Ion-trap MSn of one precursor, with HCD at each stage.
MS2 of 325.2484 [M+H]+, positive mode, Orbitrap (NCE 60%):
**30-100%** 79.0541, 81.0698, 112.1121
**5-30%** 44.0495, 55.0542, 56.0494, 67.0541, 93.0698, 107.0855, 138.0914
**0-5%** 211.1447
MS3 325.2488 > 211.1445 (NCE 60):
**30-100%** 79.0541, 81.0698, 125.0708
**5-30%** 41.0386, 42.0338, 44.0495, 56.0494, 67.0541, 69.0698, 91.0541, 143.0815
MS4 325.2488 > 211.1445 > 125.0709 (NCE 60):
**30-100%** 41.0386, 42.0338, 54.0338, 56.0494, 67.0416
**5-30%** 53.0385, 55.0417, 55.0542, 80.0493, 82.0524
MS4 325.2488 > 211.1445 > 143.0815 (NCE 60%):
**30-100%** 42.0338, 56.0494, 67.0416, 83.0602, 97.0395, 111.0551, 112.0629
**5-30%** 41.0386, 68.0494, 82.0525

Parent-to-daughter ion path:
C18H33N2O3+ -(C7H14O)-> C11H19N2O2+ -(C5H10O)-> C6H9N2O+
C18H33N2O3+ -(C7H14O)-> C11H19N2O2+ -(C5H8)-> C6H11N2O2+
{"formula": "C18H32N2O3", "smiles": "CN(CC1(O)CCCC1)C(=O)NC1CCOC2(CCCCC2)C1"}
